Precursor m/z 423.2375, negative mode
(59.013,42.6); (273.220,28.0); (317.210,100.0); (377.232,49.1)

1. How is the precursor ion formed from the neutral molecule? [M+HCOO]-
2. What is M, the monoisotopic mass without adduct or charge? 378.2406
3. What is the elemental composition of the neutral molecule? C22H34O5
4. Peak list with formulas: 377.232 C22H33O5-; 317.210 C20H29O3-; 273.220 C19H29O-; 59.013 C2H3O2-
5. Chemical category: Lipids and lipid-like molecules > Prenol lipids > Diterpenoids
6. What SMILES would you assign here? CC(=O)OC1C(=O)C(C)=C(CCC(C)CC(=O)O)C2(C)CCCC(C)(C)C12
7. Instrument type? Orbitrap ID-X
8. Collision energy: stepped or merged NCE 20/30/60
